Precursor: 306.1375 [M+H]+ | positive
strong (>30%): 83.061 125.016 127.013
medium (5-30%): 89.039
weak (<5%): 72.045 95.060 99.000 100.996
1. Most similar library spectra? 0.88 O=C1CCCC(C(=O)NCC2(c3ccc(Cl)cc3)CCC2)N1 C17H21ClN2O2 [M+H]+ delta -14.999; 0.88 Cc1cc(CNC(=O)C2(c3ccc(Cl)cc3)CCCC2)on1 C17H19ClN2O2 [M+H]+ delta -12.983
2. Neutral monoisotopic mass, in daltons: 305.1295
3. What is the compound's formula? C16H20ClN3O
4. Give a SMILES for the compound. Cc1cnn(CCC(=O)NC(C)Cc2cccc(Cl)c2)c1
5. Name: N-[1-(3-chlorophenyl)propan-2-yl]-3-(4-methyl-1H-pyrazol-1-yl)propanamide
6. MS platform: Bruker timsTOF Pro 2
7. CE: 60 eV
8. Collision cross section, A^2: 167.5
